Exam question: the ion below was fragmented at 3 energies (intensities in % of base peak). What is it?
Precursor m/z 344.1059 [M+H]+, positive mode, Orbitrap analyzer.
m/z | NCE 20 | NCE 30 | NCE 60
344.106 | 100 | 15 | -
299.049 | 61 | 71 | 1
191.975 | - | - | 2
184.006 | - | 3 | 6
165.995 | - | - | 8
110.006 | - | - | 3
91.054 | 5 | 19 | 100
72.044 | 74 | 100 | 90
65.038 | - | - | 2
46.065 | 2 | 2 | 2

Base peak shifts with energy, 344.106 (C17H18N3O3S+) first, then 91.054 (C7H7+) at the top of the ramp.
fragments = 299.049 C15H11N2O3S+, 91.054 C7H7+, 72.044 C3H6NO+
formula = C17H17N3O3S
smiles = Cc1c(C(=O)N(C)C)sc2[nH]c(=O)n(Cc3ccccc3)c(=O)c12
